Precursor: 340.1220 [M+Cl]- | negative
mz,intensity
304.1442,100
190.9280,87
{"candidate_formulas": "C19H19N3O (-0.7 ppm), C11H23N5O3S (+1.4 ppm), C11H21ClFN7 (-1.6 ppm), C14H19F4N3 (+3.6 ppm), C7H22F2N7O2P (-4.8 ppm); 11 CHNOPSFCl formulas within 5 ppm", "formula": "C19H19N3O", "fragments": "304.1442 C19H18N3O-", "neutral_losses": "ClH (hydrogen chloride) to 304.1442", "groups": "amide; benzene ring; pyrazole", "smiles": "O=C(Cc1ccc2ccccc2c1)Nc1cc(C2CCC2)[nH]n1", "name": "CDK5 inhibitor 20-223", "instrument": "Orbitrap ID-X", "collision_energy": "NCE 15"}
